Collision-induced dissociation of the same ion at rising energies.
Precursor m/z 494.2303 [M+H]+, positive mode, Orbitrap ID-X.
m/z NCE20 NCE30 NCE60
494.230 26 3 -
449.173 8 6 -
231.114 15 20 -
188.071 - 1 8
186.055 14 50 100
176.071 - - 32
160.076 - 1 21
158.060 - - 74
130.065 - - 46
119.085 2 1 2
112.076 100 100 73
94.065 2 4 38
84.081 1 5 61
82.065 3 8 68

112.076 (C6H10NO+) dominates at low energy and 186.055 (C11H8NO2+) at high energy.
Q: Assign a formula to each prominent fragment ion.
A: 231.114 C13H15N2O2+; 186.055 C11H8NO2+; 176.071 C10H10NO2+; 160.076 C10H10NO+; 158.060 C10H8NO+; 130.065 C9H8N+; 112.076 C6H10NO+; 94.065 C6H8N+
Q: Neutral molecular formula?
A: C28H27N7O2
Q: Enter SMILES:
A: CN(C)CC=CC(=O)Nc1cccc(C(=O)Nc2ccc(Nc3nccc(-c4cccnc4)n3)cc2)c1
Q: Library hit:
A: JNK-IN-7
